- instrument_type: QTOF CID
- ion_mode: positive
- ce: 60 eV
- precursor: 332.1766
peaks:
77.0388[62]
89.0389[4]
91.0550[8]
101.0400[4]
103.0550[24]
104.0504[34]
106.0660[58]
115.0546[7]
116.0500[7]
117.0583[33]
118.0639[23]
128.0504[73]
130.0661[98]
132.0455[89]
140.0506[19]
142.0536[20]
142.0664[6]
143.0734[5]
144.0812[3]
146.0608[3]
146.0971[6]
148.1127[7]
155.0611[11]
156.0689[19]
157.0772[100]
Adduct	[M+H]+
Neutral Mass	331.1685
Precursor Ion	C21H22N3O+
Fragments	157.0772 C10H9N2+, 132.0455 C8H6NO+, 130.0661 C9H8N+
Diagnostic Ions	77.0388 = phenyl
Formula	C21H21N3O
Rdbe	13
Groups	amide, benzene ring, pyrazole
Smiles	O=C(Cc1cnn(-c2ccccc2)c1)N1CCCCc2ccccc21
